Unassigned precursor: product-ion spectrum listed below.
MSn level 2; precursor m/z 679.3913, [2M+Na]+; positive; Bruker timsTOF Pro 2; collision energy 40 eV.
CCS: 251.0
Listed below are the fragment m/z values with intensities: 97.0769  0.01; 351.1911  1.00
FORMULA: C17H24N6O
RDBE: 9
GROUPS: amide, piperidine, pyrazole
SMILES: CCNC(=O)C1CCCN(c2ccc(-n3nc(C)cc3C)nn2)C1
